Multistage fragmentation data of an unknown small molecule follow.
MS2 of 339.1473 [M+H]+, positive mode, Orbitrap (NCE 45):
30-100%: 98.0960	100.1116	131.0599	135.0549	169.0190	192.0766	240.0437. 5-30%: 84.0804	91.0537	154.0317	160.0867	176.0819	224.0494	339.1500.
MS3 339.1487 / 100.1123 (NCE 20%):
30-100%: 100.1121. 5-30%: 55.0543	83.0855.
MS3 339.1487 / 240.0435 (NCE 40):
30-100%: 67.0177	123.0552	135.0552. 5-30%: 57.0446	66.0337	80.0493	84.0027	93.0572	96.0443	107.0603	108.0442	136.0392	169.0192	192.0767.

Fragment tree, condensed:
C15H23N4O3S+, minus C9H9N3O3S gives C6H14N+
C15H23N4O3S+, minus C6H13N gives C9H10N3O3S+
Formula: C15H22N4O3S
Smiles: Cc1nnc(-c2c(C)[nH]c(C)c2S(=O)(=O)N2CCCC(C)C2)o1
